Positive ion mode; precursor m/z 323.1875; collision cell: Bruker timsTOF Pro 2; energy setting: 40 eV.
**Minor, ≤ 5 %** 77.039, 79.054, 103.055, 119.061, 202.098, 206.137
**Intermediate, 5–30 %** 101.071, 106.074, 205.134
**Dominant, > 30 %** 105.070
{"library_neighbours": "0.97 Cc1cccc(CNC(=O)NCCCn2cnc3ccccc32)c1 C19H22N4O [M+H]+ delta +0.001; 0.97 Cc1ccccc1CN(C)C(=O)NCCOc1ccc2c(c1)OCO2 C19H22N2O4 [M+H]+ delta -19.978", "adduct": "[M+H]+", "neutral_mass": "322.1794", "formula": "C19H22N4O", "fragments": "205.134 C12H17N2O+, 105.070 C8H9+, 101.071 C4H9N2O+", "smiles": "Cc1ccccc1CNC(=O)NCCCn1cnc2ccccc21", "name": "3-[3-(1H-1,3-benzodiazol-1-yl)propyl]-1-[(2-methylphenyl)methyl]urea"}
